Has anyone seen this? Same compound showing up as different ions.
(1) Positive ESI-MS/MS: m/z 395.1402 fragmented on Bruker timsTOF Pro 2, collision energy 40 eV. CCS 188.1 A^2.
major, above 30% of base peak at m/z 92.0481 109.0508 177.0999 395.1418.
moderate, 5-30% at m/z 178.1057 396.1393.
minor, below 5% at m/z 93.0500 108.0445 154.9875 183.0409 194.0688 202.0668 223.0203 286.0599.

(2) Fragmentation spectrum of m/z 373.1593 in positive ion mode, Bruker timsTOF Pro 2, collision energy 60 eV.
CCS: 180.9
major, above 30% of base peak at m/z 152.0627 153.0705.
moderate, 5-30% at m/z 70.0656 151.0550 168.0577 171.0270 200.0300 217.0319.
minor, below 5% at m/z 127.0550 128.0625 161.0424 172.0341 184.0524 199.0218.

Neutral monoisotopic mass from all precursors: 372.1510 from 395.1402 as [M+Na]+; 372.1520 from 373.1593 as [M+H]+.
Composition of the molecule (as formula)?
C20H24N2O3S
Major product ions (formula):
from the [M+H]+ precursor, 200.0300 C12H8OS+; 153.0705 C12H9+; 152.0627 C12H8+; 151.0550 C12H7+; 70.0656 C4H8N+
Deduced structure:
CCCNC(=O)C1CCCN1S(=O)(=O)c1ccccc1-c1ccccc1
